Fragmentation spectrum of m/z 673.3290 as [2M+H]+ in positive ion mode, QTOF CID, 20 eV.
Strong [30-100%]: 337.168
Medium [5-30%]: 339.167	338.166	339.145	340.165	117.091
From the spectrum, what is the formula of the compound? C18H25ClN2O2. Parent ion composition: C36H51Cl2N4O4+. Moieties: methoxy; urea; benzene ring; aryl chloride. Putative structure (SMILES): COCC1(C2CCC2)CN(C(=O)NCCc2ccccc2Cl)C1.
